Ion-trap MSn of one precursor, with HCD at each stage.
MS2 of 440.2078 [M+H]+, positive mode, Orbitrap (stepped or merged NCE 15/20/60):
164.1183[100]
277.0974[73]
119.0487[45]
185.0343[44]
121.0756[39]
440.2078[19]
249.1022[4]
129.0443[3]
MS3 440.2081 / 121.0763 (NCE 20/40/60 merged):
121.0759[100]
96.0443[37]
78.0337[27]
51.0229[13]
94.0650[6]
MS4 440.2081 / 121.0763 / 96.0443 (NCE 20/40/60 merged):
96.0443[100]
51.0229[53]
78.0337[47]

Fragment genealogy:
C26H26N5O2+, minus C19H17N3O2 gives C7H9N2+
Chemical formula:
C26H25N5O2
Translate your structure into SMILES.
Cc1cccc(C(=O)Nc2c(C(=O)N3CCN(c4ccccn4)CC3)[nH]c3ccccc23)c1
